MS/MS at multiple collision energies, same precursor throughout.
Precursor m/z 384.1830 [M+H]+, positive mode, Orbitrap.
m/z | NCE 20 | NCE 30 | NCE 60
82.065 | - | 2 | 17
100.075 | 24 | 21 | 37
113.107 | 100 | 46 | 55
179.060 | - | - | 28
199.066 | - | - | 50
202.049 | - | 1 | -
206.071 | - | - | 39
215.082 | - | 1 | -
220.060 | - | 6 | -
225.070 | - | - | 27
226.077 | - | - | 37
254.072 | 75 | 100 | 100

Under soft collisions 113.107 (C6H13N2+) leads; under hard collisions 254.072 (C14H9FN3O+) leads.
{"formula": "C20H22FN5O2", "smiles": "CNC(=O)CCCN(C)C(=O)c1cnn(-c2ccccc2F)c1-n1cccc1"}
